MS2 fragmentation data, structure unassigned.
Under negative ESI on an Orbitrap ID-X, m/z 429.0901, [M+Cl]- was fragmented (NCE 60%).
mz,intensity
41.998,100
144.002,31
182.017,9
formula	C18H20ClFN4O3
smiles	O=C(NC1CC(=O)N(C2CC2)C1)NC1CCN(c2ccc(F)c(Cl)c2)C1=O
